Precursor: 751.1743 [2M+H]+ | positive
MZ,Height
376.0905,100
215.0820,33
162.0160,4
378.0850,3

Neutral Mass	375.0824
Formula	C16H17N5O2S2
Instrument	Bruker timsTOF Pro 2
Collision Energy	stepped 20/40/60 eV
Ccs	281.8
